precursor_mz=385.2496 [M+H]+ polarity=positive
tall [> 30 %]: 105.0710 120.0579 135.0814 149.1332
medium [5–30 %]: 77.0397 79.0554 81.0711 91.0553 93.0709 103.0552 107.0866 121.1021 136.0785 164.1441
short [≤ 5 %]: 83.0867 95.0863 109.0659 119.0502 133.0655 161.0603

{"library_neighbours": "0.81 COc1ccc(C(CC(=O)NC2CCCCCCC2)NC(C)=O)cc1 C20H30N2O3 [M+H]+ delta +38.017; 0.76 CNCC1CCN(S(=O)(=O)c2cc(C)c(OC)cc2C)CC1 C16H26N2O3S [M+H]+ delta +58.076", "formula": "C23H32N2O3", "precursor_ion": "C23H33N2O3+", "smiles": "C12(CNC(=O)CC(NC(C)=O)c3ccc(OC)cc3)CC3CC(CC(C3)C1)C2", "instrument": "Bruker timsTOF Pro 2", "collision_energy": "60 eV", "ccs": "203.8"}
